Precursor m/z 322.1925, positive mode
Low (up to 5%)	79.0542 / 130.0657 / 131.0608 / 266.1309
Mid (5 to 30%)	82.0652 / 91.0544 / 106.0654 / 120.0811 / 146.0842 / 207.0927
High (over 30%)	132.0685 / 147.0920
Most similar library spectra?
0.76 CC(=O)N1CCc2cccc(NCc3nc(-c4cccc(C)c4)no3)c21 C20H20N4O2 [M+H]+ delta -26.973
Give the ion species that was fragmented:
[M+H]+
Monoisotopic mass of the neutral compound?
321.1841
Assigned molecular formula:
C20H23N3O
What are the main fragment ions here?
147.0920 C9H11N2+; 132.0685 C8H8N2+; 91.0544 C7H7+
Any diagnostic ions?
91.0544 = benzyl/tropylium
Enter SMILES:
CC(CCc1ccccc1)NC(=O)Nc1cn(C)c2ccccc12
Instrument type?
Orbitrap ID-X
Collision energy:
NCE 60
